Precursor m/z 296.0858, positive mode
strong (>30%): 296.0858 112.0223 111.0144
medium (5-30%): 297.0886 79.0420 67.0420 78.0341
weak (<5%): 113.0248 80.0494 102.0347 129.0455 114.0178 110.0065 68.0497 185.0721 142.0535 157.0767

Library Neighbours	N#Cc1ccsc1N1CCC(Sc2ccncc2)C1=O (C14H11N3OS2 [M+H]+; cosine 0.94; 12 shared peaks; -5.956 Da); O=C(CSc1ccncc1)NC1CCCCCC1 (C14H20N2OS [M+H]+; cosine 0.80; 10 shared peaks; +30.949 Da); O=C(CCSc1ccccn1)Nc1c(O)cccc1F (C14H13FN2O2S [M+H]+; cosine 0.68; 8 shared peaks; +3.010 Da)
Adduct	[M+H]+
Candidate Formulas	C16H13N3OS (+2.0 ppm), C15H15ClFNO2 (+3.4 ppm), C9H17ClF3NO4 (-4.4 ppm), C11H13F4N3S (+6.4 ppm); 43 CHNOPSFCl formulas within 10 ppm
Formula	C16H13N3OS
Name	4-[2-oxo-3-(pyridin-4-ylsulfanyl)pyrrolidin-1-yl]benzonitrile
Smiles	N#Cc1ccc(N2CCC(Sc3ccncc3)C2=O)cc1
Instrument	Bruker timsTOF Pro 2
Collision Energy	stepped 20/40/60 eV
Ccs	177.8
